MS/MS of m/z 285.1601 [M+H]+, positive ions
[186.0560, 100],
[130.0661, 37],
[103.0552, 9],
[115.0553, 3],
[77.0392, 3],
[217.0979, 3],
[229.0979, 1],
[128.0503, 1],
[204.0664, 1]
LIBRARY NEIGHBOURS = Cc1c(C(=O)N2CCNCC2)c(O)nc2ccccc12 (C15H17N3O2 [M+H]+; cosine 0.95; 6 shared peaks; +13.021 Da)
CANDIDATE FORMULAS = C10H20N8S (-1.2 ppm), C17H20N2O2 (+1.2 ppm), C9H25ClN6S (-7.6 ppm); 24 CHNOPSFCl formulas within 10 ppm
FORMULA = C17H20N2O2
PRECURSOR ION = C17H21N2O2+
FRAGMENTS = 186.0560 C11H8NO2+; 130.0661 C9H8N+
SMILES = Cc1c(C(=O)N(C)C2CC2(C)C)c(O)nc2ccccc12
NAME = N-(2,2-dimethylcyclopropyl)-2-hydroxy-N,4-dimethylquinoline-3-carboxamide
INSTRUMENT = Bruker timsTOF Pro 2
COLLISION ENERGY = stepped 20/40/60 eV
CCS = 163.1
